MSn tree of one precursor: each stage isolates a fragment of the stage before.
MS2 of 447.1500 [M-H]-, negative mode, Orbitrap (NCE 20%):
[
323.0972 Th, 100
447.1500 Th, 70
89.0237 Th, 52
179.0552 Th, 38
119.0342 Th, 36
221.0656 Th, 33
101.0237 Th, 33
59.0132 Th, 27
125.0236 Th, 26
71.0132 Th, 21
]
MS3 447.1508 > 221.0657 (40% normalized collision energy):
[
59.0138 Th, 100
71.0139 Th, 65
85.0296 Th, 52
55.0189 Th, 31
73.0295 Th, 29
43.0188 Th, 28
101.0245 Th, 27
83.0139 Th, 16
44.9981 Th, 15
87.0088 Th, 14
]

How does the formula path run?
C19H27O12- -(C11H14O5)-> C8H13O7-
- Formula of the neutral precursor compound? C19H28O12
- Name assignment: Orcinol gentiobioside
- Suggested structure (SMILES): Cc1cc(O)cc(OC2OC(COC3OC(CO)C(O)C(O)C3O)C(O)C(O)C2O)c1
